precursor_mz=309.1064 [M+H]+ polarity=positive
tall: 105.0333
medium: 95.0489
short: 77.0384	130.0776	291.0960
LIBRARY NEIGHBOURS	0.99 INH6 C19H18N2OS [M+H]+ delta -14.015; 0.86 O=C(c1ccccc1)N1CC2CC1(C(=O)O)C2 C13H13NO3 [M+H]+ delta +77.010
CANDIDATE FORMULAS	C18H16N2OS (+2.6 ppm), C10H20F3O5P (-3.0 ppm), C10H12N8O4 (+3.2 ppm), C8H20ClF2N4O2P (+3.5 ppm), C12H18F2N2O3S (-4.9 ppm); 28 CHNOPSFCl formulas within 5 ppm
FORMULA	C18H16N2OS
FRAGMENTS	105.0333 C7H5O+, 77.0384 C6H5+
DIAGNOSTIC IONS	105.0333 = benzoyl; 77.0384 = phenyl
GROUPS	amide; benzene ring; thiazole
SMILES	Cc1ccc(-c2csc(NC(=O)c3ccccc3)n2)c(C)c1
NAME	INH1
INSTRUMENT	Orbitrap ID-X
COLLISION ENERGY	45% (normalized)
